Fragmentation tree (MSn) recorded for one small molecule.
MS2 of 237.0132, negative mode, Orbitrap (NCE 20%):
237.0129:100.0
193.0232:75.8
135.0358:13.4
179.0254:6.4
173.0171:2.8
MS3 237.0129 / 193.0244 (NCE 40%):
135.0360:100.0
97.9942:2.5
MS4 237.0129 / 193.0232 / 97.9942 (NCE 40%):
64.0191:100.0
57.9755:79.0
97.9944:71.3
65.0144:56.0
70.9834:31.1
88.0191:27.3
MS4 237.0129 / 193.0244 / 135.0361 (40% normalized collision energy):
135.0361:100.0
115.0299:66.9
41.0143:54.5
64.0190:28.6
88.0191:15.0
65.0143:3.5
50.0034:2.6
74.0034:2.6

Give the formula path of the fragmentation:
C10H6FN2O2S-, minus CO2 gives C9H6FN2S-, minus C6H4F gives C3H2N2S-
C10H6FN2O2S-, minus CO2 gives C9H6FN2S-, minus C2H2S gives C7H4FN2-
- Ionization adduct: [M-H]-
- Which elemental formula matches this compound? C10H7FN2O2S
- Structural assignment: O=C(O)c1ccc(Nc2nccs2)cc1F
